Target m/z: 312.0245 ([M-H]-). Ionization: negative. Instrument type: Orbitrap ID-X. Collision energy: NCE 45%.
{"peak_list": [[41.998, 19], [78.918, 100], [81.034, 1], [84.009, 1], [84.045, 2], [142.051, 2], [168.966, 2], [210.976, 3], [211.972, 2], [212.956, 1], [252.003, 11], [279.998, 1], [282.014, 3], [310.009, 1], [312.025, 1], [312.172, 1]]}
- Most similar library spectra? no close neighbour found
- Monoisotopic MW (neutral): 313.0314
- What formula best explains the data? C13H16BrNO3
- Unsaturation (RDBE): 6
- Which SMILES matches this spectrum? Cc1c(Br)cccc1C(=O)NC1(CO)CCOC1
